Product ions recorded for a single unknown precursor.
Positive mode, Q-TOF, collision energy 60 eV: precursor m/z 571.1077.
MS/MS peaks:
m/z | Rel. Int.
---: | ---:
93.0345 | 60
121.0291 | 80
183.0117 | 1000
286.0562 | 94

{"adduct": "[2M+H]+", "formula": "C12H15NO3S2", "smiles": "CS(=O)(=O)c1ccc(C(=O)N2CCSCC2)cc1", "name": "4-(4-methanesulfonylbenzoyl)thiomorpholine"}
